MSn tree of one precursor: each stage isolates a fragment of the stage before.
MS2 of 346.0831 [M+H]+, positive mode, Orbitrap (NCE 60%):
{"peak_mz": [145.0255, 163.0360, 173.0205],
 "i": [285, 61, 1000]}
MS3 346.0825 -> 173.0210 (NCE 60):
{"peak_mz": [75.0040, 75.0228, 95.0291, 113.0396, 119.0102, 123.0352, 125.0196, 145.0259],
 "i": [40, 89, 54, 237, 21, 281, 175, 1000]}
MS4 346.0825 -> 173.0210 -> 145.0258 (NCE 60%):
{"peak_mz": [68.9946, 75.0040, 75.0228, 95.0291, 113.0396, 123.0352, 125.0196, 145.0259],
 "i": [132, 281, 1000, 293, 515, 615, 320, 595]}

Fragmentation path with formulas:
C14H15F3N3O2S+ -(C6H11N3OS)-> C8H4F3O+ -(CO)-> C7H4F3+
Molecular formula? C14H14F3N3O2S. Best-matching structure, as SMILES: C(=O)(NCc1nnc(SCCC)o1)c1cccc(C(F)(F)F)c1.
